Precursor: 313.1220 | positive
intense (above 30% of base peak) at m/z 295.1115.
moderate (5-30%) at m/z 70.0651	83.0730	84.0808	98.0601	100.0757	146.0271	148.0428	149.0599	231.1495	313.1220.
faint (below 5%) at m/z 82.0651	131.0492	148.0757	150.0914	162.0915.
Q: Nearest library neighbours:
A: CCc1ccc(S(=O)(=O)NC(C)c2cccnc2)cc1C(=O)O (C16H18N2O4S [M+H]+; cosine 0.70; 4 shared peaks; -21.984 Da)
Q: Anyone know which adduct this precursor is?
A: [M+H]+
Q: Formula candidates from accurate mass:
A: C14H20N2O4S (+1.1 ppm), C12H22F2N2OS2 (+1.8 ppm), C14H18ClFN4O (-1.9 ppm), C9H15F3N6O3 (-3.4 ppm); 29 CHNOPSFCl formulas within 5 ppm
Q: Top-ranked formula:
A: C14H20N2O4S
Q: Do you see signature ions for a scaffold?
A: 84.0808 = tetrahydropyridinium (piperidine type)
Q: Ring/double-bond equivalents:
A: 6
Q: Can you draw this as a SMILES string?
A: O=C(O)c1cccc(CCNS(=O)(=O)N2CCCCC2)c1
Q: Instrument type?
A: Orbitrap ID-X
Q: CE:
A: 20% (normalized)
